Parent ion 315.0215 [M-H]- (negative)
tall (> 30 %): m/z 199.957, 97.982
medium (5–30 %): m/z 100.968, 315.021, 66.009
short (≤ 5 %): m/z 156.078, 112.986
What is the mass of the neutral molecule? 316.0276
What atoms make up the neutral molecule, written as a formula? C8H11F3N4O2S2
What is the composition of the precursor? C8H10F3N4O2S2-
Suggested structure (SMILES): CC(CO)CNC(=O)Nc1nnc(SC(F)(F)F)s1
Which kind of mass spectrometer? Orbitrap ID-X
Which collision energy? NCE 20%
